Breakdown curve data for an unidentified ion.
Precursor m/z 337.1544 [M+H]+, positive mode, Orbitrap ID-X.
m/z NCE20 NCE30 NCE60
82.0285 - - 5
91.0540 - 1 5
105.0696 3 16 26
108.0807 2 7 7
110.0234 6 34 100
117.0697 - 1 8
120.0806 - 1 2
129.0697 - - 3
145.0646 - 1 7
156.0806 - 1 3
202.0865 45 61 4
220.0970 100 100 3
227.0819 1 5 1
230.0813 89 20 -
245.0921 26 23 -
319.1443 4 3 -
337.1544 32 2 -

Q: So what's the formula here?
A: C20H20N2O3
Q: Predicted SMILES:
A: c1cc(C)cc(NC(=O)CN2C(=O)C3C4C=CC(C5CC45)C3C2=O)c1
